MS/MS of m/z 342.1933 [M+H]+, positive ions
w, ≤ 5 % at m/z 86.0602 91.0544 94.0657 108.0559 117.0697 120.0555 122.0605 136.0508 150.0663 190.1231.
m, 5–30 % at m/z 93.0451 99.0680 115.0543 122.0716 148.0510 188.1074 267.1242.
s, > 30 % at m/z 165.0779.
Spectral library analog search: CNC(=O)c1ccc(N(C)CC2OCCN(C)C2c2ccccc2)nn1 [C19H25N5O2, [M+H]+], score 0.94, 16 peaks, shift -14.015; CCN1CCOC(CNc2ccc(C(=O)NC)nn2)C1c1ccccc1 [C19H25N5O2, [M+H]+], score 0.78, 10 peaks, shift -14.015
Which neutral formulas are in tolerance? C18H23N5O2 (+2.5 ppm), C14H28FNO7 (+3.1 ppm), C15H27ClF3N3 (+4.3 ppm), C16H33Cl2NO2 (-8.2 ppm), C11H28FN7S2 (+8.4 ppm); 32 CHNOPSFCl formulas within 10 ppm
What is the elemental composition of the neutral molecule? C18H23N5O2
Note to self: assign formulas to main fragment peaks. 267.1242 C15H15N4O+; 188.1074 C12H14NO+; 165.0779 C7H9N4O+; 148.0510 C7H6N3O+; 122.0716 C6H8N3+; 115.0543 C9H7+; 93.0451 C5H5N2+
Structure, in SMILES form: C(C1OCCN(C)C1c1ccccc1)N(C)c1ccc(C(N)=O)nn1
Instrument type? Bruker timsTOF Pro 2
Which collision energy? 40 eV
CCS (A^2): 181.6
